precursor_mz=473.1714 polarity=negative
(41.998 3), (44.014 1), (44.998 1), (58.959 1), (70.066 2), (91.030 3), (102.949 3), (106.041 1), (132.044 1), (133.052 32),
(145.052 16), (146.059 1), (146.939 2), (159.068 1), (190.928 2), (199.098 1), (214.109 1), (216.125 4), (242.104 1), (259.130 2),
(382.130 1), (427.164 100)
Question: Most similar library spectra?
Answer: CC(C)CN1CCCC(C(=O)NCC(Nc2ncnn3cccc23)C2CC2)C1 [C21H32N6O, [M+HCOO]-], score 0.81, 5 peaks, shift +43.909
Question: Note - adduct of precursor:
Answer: [M+HCOO]-
Question: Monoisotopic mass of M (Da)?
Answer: 428.1728
Question: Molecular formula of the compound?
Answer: C21H25ClN6O2
Question: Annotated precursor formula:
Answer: C22H26ClN6O4-
Question: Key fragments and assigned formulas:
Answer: 427.164 C21H24ClN6O2-; 216.125 C11H14N5-; 145.052 C7H5N4-; 133.052 C6H5N4-
Question: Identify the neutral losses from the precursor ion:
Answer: CH2O2 (formic acid from the adduct) to 427.164
Question: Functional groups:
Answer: amide, alcohol, primary amine, benzene ring, piperidine, pyrimidine, aryl chloride
Question: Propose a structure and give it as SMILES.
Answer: NC1(C(=O)NC(CCO)c2ccc(Cl)cc2)CCN(c2ncnc3[nH]ccc23)CC1
Question: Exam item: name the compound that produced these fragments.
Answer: capivasertib
Question: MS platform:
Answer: Orbitrap ID-X, MSn scans merged into one pseudo-MS2
Question: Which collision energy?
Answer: NCE 15/20/40/60 merged
